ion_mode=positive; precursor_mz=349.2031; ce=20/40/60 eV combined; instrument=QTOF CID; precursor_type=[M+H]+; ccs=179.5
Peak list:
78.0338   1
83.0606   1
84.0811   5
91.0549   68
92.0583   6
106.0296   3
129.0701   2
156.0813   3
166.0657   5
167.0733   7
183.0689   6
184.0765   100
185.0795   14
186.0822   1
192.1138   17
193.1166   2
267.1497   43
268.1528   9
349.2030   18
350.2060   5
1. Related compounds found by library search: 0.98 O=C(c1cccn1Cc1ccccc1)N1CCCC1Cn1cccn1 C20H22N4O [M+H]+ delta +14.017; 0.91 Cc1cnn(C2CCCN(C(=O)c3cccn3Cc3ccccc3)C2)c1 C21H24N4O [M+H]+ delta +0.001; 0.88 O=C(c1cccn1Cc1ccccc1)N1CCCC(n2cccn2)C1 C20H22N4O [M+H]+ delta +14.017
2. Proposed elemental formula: C21H24N4O
3. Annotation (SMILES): Cc1cnn(CC2CCCN2C(=O)c2cccn2Cc2ccccc2)c1
